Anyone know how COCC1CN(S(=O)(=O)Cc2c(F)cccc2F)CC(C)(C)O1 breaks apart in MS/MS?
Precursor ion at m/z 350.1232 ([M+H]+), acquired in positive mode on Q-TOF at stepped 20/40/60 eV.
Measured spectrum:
mass=84.0803;height=27 <C5H10N+>
mass=86.0959;height=2 <C5H12N+>
mass=101.0209;height=4
mass=127.0360;height=100 <C7H5F2+>
mass=158.1188;height=7 <C8H16NO2+>
mass=159.1250;height=19 <C8H17NO2+>
mass=286.1472;height=2
mass=286.1624;height=19
Ion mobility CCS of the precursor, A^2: 170.8
